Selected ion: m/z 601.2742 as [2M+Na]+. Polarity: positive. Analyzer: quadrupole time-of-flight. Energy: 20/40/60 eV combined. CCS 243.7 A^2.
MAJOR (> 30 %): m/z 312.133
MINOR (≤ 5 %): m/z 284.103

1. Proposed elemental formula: C15H19N3O3
2. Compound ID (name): 2-ethoxy-N-[(oxolan-2-yl)methyl]-1H-1,3-benzodiazole-5-carboxamide
3. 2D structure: CCOc1nc2ccc(C(=O)NCC3CCCO3)cc2[nH]1
